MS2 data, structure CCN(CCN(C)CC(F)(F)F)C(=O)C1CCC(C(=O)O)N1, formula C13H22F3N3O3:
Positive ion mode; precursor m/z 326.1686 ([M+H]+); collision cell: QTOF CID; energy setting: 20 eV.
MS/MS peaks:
high | 100.076 [C5H10NO+]; 185.127 [C7H16F3N2+]; 213.124 [C10H17N2O3+]; 326.169 [C13H23F3N3O3+]
mid | 114.055 [C5H8NO2+]; 140.069 [C5H9F3N+]; 167.118 [C9H15N2O+]; 280.163 [C12H21F3N3O+]
low | 72.081 [C4H10N+]
CCS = 163.2
